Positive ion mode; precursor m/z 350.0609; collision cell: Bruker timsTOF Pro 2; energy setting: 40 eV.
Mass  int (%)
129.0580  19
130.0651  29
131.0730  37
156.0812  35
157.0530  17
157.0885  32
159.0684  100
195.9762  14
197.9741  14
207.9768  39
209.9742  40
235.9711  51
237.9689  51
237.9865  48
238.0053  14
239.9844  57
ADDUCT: [M+H]+
FORMULA: C14H16BrN5O
PRECURSOR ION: C14H17BrN5O+
FRAGMENTS: 159.0684 C8H7N4+
GROUPS: amide; secondary amine; benzene ring; piperazine; aryl bromide
SMILES: Cc1c(C(=O)N2CCNCC2)nnn1-c1cccc(Br)c1
